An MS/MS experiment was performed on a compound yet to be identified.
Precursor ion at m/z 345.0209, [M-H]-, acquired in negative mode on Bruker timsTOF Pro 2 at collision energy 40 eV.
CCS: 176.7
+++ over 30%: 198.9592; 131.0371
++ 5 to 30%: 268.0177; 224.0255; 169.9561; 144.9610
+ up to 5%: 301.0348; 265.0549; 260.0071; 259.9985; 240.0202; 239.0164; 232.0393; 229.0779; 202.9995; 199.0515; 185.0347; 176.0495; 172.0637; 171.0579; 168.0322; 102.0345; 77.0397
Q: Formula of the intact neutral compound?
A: C17H12Cl2N2O2
Q: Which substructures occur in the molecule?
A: amide, benzene ring, aryl chloride
Q: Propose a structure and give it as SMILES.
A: Cc1noc(-c2ccccc2)c1NC(=O)c1ccc(Cl)cc1Cl
